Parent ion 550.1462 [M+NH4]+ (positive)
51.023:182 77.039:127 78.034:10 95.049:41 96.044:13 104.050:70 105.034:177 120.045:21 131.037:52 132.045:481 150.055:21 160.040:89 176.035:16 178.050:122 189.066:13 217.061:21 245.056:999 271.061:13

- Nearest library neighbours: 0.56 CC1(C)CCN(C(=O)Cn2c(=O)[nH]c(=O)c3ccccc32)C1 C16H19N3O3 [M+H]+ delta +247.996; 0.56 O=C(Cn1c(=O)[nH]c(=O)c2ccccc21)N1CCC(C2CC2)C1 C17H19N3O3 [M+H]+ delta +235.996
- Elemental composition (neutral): C27H20N2O10
- Structure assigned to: Dethiosecoemestrin
- Structure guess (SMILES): COc1ccc(C(=O)OC2C=COC=C3C=C4C(=O)N(C)C(=O)C(=O)N4C32)cc1Oc1cc(C=O)ccc1O
- Which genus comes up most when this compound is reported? Aspergillus
- Instrument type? Orbitrap ID-X, MSn scans merged into one pseudo-MS2
- Which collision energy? NCE 15/20/40/60 merged
